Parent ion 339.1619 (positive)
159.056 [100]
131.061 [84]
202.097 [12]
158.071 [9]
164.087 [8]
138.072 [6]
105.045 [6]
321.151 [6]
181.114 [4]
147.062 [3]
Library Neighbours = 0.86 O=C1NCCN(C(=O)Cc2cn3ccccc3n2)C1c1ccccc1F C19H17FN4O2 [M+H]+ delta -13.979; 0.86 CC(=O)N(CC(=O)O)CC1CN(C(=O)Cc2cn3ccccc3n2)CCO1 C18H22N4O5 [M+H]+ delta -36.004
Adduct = [M+H]+
Formula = C19H19FN4O
Fragments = 202.097 C11H12N3O+, 159.056 C9H7N2O+, 131.061 C8H7N2+
Smiles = O=C(Cc1cn2ccccc2n1)N1CCNCC1c1cccc(F)c1
Name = 1-[2-(3-fluorophenyl)piperazin-1-yl]-2-{imidazo[1,2-a]pyridin-2-yl}ethan-1-one
Instrument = Bruker timsTOF Pro 2
Collision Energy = 40 eV
Ccs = 181.8
